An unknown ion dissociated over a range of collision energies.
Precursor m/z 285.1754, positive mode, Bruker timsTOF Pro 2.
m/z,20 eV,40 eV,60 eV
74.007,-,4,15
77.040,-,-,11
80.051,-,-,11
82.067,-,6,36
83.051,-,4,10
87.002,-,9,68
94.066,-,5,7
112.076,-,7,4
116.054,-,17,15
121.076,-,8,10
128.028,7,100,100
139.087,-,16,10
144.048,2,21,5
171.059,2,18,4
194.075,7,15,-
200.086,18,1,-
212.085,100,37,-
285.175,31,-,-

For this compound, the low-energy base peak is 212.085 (C9H14N3OS+) and the high-energy base peak is 128.028 (C4H6N3S+).
adduct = [M+H]+
fragments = 212.085 C9H14N3OS+; 200.086 C8H14N3OS+; 194.075 C9H12N3S+; 139.087 C7H11N2O+; 128.028 C4H6N3S+; 121.076 C7H9N2+; 87.002 C2H3N2S+; 83.051 C5H7O+
formula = C13H24N4OS
name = [1-(3-methyl-1,2,4-thiadiazol-5-yl)-4-[(2-methylpropyl)amino]piperidin-4-yl]methanol
smiles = Cc1nsc(N2CCC(CO)(NCC(C)C)CC2)n1
